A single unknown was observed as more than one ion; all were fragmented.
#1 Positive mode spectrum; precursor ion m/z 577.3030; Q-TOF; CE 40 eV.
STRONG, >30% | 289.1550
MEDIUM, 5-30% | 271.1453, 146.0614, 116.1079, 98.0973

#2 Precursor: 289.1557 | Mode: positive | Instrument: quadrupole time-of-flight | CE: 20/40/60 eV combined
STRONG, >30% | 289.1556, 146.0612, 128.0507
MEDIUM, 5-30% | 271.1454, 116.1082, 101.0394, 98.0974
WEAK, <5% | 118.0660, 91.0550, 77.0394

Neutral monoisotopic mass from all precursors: 288.1479 from 577.3030 as [2M+H]+; 288.1484 from 289.1557 as [M+H]+.
{"formula": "C16H20N2O3", "fragments": "from the [2M+H]+ precursor, 289.1550 C16H21N2O3+; 271.1453 C16H19N2O2+; 146.0614 C9H8NO+; 116.1079 C6H14NO+; 98.0973 C6H12N+", "smiles": "O=C1CC(C(=O)N2CCC(O)C(C)C2)c2ccccc2N1"}
